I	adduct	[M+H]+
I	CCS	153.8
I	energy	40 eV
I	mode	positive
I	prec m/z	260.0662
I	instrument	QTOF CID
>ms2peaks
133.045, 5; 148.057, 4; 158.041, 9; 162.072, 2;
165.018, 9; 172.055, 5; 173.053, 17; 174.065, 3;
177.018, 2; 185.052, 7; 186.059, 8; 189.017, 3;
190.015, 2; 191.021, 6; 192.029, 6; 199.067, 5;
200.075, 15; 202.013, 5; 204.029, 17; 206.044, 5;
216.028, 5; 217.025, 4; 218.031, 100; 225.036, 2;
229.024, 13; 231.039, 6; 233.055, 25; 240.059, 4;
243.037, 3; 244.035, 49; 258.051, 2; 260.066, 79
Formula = C13H10FN3S
Smiles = CNc1ncnc2scc(-c3ccc(F)cc3)c12
